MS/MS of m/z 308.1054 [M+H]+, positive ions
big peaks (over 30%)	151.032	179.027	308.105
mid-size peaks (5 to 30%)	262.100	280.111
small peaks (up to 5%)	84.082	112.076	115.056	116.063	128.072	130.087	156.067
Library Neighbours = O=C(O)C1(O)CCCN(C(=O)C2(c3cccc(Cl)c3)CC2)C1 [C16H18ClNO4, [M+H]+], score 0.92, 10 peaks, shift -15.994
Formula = C16H18ClNO3
Fragments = 280.111 C15H19ClNO2+; 179.027 C10H8ClO+; 151.032 C9H8Cl+
Smiles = c1cc(Cl)ccc1C1(C(=O)N2CCC(C)(C(=O)O)C2)CC1
Instrument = Bruker timsTOF Pro 2
Collision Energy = 20 eV
Ccs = 170.0
